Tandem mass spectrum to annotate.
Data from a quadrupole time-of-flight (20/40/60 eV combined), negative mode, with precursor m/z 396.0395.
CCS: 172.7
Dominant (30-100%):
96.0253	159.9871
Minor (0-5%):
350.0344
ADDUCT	[M+HCOO]-
FORMULA	C11H9F4N5O2S
SMILES	O=S(=O)(c1cncc(F)c1)N1CCn2c(nnc2C(F)(F)F)C1
